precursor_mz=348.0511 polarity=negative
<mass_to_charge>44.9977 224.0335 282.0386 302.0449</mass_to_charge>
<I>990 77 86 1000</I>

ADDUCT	[M+HCOO]-
NEUTRAL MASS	303.0534
CANDIDATE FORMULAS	C10H11ClFN5O3 (-1.8 ppm), C11H11F6NS (+4.1 ppm), C9H8F3N7S (+4.9 ppm); 33 CHNOPSFCl formulas within 5 ppm
FORMULA	C10H11ClFN5O3
PRECURSOR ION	C11H12ClFN5O5-
FRAGMENTS	302.0449 C10H10ClFN5O3-; 282.0386 C10H9ClN5O3-
CLASS	Purine 2-deoxyribonucleosides
SMILES	C1(F)C(O)C(CO)OC1n1cnc2c(N)nc(Cl)nc21
NAME	Clofarabine
INSTRUMENT	Orbitrap ID-X
COLLISION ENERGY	NCE 20%
